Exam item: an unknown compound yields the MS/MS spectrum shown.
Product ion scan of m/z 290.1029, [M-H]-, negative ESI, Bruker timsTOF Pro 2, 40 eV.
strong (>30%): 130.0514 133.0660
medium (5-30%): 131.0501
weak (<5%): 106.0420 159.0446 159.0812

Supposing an [M-H]- ion, M works out to 290.1029 + 1.0073 = 291.1102 Da.
Accurate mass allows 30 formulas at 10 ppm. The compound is C15H17NO5 (-1.7 ppm, 8 rings plus double bonds).
Interpreting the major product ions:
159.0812 C11H11O-, loss of C4H5NO4
133.0660 C9H9O-, loss of C6H7NO4
131.0501 C9H7O-, loss of C6H9NO4
130.0514 C5H8NO3-, loss of C10H8O2
For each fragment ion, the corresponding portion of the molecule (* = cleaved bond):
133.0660 *C1CCOc2ccccc21
131.0501 *C1CCOc2ccccc21
130.0514 *N1CCOCC1C(=O)O
So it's O=C(O)C1COCCN1C(=O)C1CCOc2ccccc21, which fits C15H17NO5.
